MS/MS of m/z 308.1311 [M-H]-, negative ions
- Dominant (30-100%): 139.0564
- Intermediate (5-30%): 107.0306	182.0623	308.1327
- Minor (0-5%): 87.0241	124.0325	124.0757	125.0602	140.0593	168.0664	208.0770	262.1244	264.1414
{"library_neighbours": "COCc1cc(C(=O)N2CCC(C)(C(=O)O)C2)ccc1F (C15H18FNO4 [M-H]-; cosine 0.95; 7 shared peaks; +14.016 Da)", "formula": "C16H20FNO4", "precursor_ion": "C16H19FNO4-", "neutral_losses": "CO2 (carbon dioxide) to 264.1414", "rdbe": "7", "groups": "carboxylic acid, amide, methoxy, benzene ring, aryl fluoride", "name": "4-[4-fluoro-3-(methoxymethyl)benzamido]cyclohexane-1-carboxylic acid", "smiles": "COCc1cc(C(=O)NC2CCC(C(=O)O)CC2)ccc1F", "instrument": "Bruker timsTOF Pro 2", "collision_energy": "40 eV", "ccs": "173.1"}
